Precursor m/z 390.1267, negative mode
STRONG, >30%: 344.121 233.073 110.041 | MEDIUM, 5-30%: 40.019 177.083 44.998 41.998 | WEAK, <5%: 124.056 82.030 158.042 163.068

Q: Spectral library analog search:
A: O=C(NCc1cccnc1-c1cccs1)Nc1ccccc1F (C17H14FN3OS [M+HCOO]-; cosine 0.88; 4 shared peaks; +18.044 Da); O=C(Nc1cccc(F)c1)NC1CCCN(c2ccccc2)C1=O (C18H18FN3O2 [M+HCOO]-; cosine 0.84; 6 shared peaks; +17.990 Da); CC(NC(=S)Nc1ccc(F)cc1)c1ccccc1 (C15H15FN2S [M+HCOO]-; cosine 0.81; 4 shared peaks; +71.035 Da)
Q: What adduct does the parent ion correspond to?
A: [M+HCOO]-
Q: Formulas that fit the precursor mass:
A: C18H17F2N3O2 (-1.1 ppm), C14H24N3O3PS (+2.6 ppm), C11H17F2N9S (-3.1 ppm); 36 CHNOPSFCl formulas within 5 ppm
Q: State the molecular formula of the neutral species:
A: C18H17F2N3O2
Q: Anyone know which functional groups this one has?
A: lactam; urea; benzene ring; aryl fluoride
Q: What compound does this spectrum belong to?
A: 3-[1-(4-FLUORO-3-METHYLPHENYL)-2-OXOPYRROLIDIN-3-YL]-1-(4-FLUOROPHENYL)UREA
Q: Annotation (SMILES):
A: Cc1cc(N2CCC(NC(=O)Nc3ccc(F)cc3)C2=O)ccc1F
Q: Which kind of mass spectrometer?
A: Orbitrap ID-X, MSn scans merged into one pseudo-MS2
Q: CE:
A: merged NCE 15/20/40/60
